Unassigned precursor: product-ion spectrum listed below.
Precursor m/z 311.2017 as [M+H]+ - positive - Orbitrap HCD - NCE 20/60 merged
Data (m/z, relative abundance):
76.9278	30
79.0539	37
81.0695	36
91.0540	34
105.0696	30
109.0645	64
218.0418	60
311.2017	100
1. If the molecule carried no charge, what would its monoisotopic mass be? 310.1933
2. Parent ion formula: C21H27O2+
3. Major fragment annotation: 109.0645 C7H9O+; 105.0696 C8H9+; 91.0540 C7H7+; 81.0695 C6H9+; 79.0539 C6H7+
4. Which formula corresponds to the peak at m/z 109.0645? C7H9O+
5. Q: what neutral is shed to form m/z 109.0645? C14H18O
6. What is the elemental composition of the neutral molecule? C21H26O2
7. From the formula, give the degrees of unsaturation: 9
8. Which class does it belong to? Steroids and steroid derivatives / Estrane steroids
9. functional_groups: ketone, alcohol, alkyne, steroid-type tetracycle
10. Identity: Gestodene
11. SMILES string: C#CC1(O)C=CC2C3CCC4=CC(=O)CCC4C3CCC21CC
